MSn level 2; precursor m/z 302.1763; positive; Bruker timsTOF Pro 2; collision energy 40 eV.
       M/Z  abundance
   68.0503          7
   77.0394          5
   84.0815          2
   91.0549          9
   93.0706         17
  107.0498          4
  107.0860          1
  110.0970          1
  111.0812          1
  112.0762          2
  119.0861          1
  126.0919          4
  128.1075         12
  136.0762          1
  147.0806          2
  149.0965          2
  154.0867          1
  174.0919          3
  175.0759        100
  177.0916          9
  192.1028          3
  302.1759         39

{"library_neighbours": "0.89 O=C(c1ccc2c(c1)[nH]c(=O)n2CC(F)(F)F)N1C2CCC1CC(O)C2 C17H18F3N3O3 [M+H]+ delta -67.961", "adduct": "[M+H]+", "neutral_mass": "301.1678", "formula": "C18H23NO3", "fragments": "175.0759 C11H11O2+; 128.1075 C7H14NO+; 93.0706 C7H9+", "groups": "amide, phenol, alcohol, benzene ring, piperidine, pyrrolidine", "smiles": "O=C(c1cc2c(cc1O)CCCC2)N1C2CCC1CC(O)C2"}
